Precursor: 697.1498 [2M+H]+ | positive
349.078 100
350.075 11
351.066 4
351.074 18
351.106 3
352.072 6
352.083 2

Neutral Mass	348.0699
Formula	C17H17ClN2O2S
Instrument	Bruker timsTOF Pro 2
Collision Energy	20 eV
Ccs	265.0
